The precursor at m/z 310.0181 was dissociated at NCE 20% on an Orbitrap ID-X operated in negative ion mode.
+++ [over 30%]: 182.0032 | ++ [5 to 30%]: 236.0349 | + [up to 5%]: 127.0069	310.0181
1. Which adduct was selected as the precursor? [M-H]-
2. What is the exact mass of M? 311.0244
3. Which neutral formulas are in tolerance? C14H3F2N5O2 (-0.3 ppm), C6H13ClF2N3O5P (+1.4 ppm), C9H9N7O2S2 (-1.7 ppm), C11H10ClN5O2S (+3.2 ppm), C17H10FNS2 (+4.8 ppm); 36 CHNOPSFCl formulas within 5 ppm
4. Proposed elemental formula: C11H10ClN5O2S
5. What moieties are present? amide; thioether; pyridine; aryl chloride
6. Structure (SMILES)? Cc1n[nH]c(SCC(=O)Nc2ccc(Cl)cn2)nc1=O
